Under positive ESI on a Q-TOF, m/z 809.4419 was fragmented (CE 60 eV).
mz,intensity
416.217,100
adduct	[2M+Na]+
neutral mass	393.2277
formula	C21H27N7O
fragments	416.217 C21H27N7NaO+
